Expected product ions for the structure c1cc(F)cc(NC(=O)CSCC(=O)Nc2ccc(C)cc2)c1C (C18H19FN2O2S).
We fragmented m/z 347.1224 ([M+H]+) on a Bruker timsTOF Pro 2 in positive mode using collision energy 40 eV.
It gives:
108.082 , 41
120.082 , 1000
124.057 , 100 [C7H7FN+]
138.072 , 564 [C8H9FN+]
146.061 , 26
152.054 , 66
164.052 , 121 [C9H10NS+]
170.044 , 32 [C8H9FNS+]
194.064 , 55
212.055 , 118 [C10H11FNOS+]
